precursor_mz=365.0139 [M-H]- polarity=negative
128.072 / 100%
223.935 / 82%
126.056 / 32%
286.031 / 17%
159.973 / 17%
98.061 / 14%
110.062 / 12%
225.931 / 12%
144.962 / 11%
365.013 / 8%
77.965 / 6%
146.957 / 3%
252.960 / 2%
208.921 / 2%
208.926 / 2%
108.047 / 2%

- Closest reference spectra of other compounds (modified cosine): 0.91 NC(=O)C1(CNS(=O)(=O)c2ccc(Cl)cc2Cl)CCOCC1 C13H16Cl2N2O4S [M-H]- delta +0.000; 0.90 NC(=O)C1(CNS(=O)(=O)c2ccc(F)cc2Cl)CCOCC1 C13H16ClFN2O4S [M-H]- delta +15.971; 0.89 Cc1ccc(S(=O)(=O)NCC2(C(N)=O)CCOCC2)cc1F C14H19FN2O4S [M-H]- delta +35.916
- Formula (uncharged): C13H16Cl2N2O4S
- Major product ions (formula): 223.935 C6H4Cl2NO2S-, 128.072 C6H10NO2-, 126.056 C6H8NO2-
- Structure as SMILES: NC(=O)C1(CNS(=O)(=O)c2cc(Cl)ccc2Cl)CCOCC1
- Which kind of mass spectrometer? Bruker timsTOF Pro 2
- CE: 40 eV
- CCS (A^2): 176.3
